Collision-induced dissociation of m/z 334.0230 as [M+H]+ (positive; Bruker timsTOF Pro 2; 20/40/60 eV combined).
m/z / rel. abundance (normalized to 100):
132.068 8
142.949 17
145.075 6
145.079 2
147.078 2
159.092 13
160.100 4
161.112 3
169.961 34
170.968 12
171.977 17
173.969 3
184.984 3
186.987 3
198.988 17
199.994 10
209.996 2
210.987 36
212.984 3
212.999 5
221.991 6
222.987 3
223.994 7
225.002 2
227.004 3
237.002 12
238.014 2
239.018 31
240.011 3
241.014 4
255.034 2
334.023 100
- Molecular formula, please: C11H16BrN3O2S
- Which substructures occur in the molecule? aniline nitrogen; sulfonamide; pyridine; pyrrolidine; aryl bromide
- Canonical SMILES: Cc1nc(N2CCC(NS(C)(=O)=O)C2)ccc1Br
- Putative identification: N-[1-(5-bromo-6-methylpyridin-2-yl)pyrrolidin-3-yl]methanesulfonamide
